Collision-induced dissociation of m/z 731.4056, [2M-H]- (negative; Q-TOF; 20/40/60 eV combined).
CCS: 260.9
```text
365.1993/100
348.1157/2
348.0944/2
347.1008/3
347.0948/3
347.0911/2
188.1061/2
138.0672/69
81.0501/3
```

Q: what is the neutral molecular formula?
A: C21H26N4O2
Q: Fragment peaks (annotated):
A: 365.1993 C21H25N4O2-, 138.0672 C6H8N3O-
Q: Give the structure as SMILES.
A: Cc1cc(C(=O)N(C)C2CN(C(=O)CC3CC3Cc3ccccc3)C2)[nH]n1
